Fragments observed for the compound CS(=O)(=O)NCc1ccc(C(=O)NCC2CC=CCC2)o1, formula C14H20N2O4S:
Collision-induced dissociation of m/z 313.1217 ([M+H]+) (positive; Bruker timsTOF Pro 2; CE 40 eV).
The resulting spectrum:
67.0547  0.06 C5H7+, 81.0339  0.07 C5H5O+, 93.0706  0.08 C7H9+, 94.0295  0.05 C5H4NO+, 95.0135  0.12 C5H3O2+, 95.0500  0.05 C6H7O+, 95.0861  0.20 C7H11+, 109.0293  0.05 C6H5O2+, 110.0611  0.04 C6H8NO+, 112.0402  0.04 C5H6NO2+, 122.0246  1.00 C6H4NO2+, 124.0401  0.06 C6H6NO2+, 138.0557  0.09 C7H8NO2+, 158.0607  0.05 C10H8NO+, 200.1083  0.06 C13H14NO+, 202.0174  0.48 C7H8NO4S+
Collision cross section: 171.2
